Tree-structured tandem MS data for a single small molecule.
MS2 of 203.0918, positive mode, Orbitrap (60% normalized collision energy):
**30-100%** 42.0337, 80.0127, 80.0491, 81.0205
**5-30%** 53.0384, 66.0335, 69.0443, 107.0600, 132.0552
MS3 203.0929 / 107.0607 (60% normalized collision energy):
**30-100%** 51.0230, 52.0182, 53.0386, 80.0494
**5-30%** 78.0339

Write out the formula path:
C10H11N4O+, minus C4H4N2O gives C6H7N2+
Q: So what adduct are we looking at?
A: [M+H-H2O]+
Q: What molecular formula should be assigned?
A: C10H12N4O2
Q: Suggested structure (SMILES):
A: n1c(C)c(C(=O)O)c(-n2cc(C)cn2)n1C
